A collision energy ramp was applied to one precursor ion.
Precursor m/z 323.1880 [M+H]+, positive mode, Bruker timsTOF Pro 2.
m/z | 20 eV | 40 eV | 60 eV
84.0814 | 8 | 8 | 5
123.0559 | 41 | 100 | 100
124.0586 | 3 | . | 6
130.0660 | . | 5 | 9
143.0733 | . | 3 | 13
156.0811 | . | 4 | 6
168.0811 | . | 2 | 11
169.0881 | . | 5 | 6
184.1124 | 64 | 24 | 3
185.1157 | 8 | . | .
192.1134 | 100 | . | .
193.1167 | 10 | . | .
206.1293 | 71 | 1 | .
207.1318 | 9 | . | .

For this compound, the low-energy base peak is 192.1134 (C10H14N3O+) and the high-energy base peak is 123.0559 (C6H7N2O+).
Which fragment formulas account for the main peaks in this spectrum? 206.1293 C11H16N3O+; 192.1134 C10H14N3O+; 184.1124 C13H14N+; 168.0811 C12H10N+; 143.0733 C10H9N+; 123.0559 C6H7N2O+
Suggest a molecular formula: C19H22N4O
2D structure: c12ccccc1[nH]c(C1CCCCN1C(=O)c1cc(CC)n[nH]1)c2
